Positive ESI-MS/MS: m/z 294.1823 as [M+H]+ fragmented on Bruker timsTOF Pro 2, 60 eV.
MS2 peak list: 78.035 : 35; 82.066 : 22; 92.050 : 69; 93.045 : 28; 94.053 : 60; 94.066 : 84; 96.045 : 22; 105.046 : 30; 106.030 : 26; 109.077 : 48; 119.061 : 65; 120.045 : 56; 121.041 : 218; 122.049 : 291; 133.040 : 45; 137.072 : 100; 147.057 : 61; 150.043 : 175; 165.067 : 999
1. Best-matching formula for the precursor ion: C15H24N3O3+
2. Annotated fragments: 165.067 C8H9N2O2+; 150.043 C7H6N2O2+; 137.072 C7H9N2O+; 122.049 C6H6N2O+; 121.041 C6H5N2O+
3. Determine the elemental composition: C15H23N3O3
4. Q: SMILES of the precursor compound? CCN(CC1CCCO1)C(=O)Nc1cn(C)c(=O)cc1C
